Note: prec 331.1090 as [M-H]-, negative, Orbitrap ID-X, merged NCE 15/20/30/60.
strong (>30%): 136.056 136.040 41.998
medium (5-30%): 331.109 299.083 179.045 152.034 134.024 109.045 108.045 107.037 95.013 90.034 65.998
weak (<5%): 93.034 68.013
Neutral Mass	332.1172
Candidate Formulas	C14H22Cl2N4O (-2.4 ppm), C17H17FN2O4 (-2.9 ppm), C15H17ClN6O (+3.1 ppm), C14H17N6O2P (+3.7 ppm); 38 CHNOPSFCl formulas within 5 ppm
Formula	C17H17FN2O4
Diagnostic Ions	41.998 = cyanate
Groups	methoxy; urea; benzene ring; aryl fluoride
Smiles	COC(CNC(=O)Nc1ccc2c(c1)OCO2)c1cccc(F)c1
